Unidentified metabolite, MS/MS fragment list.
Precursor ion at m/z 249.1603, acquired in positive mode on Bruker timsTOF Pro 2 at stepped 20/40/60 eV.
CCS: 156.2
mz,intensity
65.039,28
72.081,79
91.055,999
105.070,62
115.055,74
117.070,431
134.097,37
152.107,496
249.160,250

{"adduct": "[M+H]+", "diagnostic_ions": "91.055 = benzyl/tropylium", "formula": "C14H20N2O2", "rdbe": "6", "smiles": "C=C(C)CNC(=O)NC(CO)Cc1ccccc1"}
